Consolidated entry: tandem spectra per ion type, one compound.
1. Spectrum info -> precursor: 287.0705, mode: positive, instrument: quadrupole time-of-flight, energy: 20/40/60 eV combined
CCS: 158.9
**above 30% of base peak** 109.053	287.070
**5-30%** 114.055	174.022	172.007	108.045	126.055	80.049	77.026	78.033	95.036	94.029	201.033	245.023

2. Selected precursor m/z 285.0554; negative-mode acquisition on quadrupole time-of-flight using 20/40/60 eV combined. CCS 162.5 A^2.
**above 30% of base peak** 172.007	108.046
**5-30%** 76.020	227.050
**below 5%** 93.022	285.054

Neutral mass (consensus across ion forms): 286.0632 from 287.0705 as [M+H]+; 286.0627 from 285.0554 as [M-H]-
Formula	C11H14N2O5S
Fragments	from the [M+H]+ precursor, 174.022 C6H8NO3S+; 172.007 C6H6NO3S+; 114.055 C5H8NO2+; 109.053 C6H7NO+; 108.045 C6H6NO+
Smiles	c1(OC)ccc(S(=O)(=O)N(CC=C)CC(=O)O)cn1
